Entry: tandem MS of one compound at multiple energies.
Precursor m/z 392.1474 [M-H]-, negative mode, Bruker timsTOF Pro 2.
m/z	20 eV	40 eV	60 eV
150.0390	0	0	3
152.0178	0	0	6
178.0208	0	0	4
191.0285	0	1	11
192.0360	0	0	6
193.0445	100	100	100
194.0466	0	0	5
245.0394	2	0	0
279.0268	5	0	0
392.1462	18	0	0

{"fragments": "193.0445 C9H9N2OS-; 191.0285 C9H7N2OS-", "formula": "C19H27N3O2S2", "smiles": "Cc1sc2nc(CSC(C)C(=O)N3CCC(C)CC3C)[nH]c(=O)c2c1C"}
